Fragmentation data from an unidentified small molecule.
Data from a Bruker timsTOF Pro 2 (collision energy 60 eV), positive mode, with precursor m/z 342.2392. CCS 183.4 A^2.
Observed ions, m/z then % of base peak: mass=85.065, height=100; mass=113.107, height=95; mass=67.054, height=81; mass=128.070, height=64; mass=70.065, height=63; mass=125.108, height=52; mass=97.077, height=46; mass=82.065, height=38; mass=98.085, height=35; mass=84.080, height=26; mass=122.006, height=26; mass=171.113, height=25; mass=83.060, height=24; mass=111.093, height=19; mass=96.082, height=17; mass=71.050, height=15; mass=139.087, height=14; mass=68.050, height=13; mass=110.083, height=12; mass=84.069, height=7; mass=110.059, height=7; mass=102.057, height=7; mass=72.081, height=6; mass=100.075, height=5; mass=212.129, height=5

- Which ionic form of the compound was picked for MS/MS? [M+H]+
- What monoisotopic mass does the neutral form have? 341.2315
- Precursor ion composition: C17H32N3O4+
- Neutral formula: C17H31N3O4
- Note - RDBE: 4
- Assigned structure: CC(C)NC(=O)C(C)N1CCN(C(=O)COCC2CCCO2)CC1
- Name: 2-(4-{2-[(oxolan-2-yl)methoxy]acetyl}piperazin-1-yl)-N-(propan-2-yl)propanamide
